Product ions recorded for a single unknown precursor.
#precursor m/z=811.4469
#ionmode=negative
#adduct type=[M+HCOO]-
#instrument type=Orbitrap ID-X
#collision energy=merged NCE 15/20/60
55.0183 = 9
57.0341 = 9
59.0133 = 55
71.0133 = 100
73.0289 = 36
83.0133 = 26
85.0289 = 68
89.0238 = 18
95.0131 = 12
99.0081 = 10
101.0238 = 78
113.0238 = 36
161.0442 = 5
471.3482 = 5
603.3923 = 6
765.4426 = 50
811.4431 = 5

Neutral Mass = 766.4503
Precursor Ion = C42H67O15-
Fragments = 101.0238 C4H5O3-, 85.0289 C4H5O2-, 71.0133 C3H3O2-
Diagnostic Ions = 113.0238 = hexuronic-acid or hexose ring fragment, 59.0133 = acetate or sugar cross-ring ion
Formula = C41H66O13
Rdbe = 9
Class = Prenol lipids
Np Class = Terpenoids; Triterpenoids; Ursane and Taraxastane triterpenoids
Groups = carboxylic acid; alcohol; glycoside
Smiles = C1CC2(C(=O)O)CCC(C)C(C)(O)C2C2=CCC3C4(C)CCC(OC5OCC(O)C(O)C5OC5OC(CO)C(O)C(O)C5O)C(C)(C)C4CCC3(C)C12C
Name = Ilexoside D
Main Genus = Ilex
